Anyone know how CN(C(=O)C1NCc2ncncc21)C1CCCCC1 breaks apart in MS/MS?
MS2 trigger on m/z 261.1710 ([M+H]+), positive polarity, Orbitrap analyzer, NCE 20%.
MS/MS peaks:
high (over 30%): 120.0552 | mid (5 to 30%): 114.1273; 261.1710 | low (up to 5%): 179.0926
